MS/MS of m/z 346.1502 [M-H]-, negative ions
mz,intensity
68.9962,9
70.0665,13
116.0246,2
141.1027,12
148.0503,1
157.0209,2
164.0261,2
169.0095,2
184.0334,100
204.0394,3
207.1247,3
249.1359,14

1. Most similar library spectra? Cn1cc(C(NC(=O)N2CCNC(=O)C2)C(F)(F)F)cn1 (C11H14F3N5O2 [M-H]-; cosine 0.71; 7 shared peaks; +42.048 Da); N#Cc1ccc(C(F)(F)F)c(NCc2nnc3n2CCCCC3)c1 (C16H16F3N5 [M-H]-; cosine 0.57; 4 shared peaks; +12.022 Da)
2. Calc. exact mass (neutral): 347.1569
3. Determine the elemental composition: C14H20F3N5O2
4. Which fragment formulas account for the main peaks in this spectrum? 249.1359 C12H17N4O2-, 141.1027 C7H13N2O-, 70.0665 C4H8N-, 68.9962 CF3-
5. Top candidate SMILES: CC(=O)N1CCCN(C(=O)NC(c2cnn(C)c2)C(F)(F)F)CC1
6. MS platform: Bruker timsTOF Pro 2
7. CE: 40 eV
8. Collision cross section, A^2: 174.8
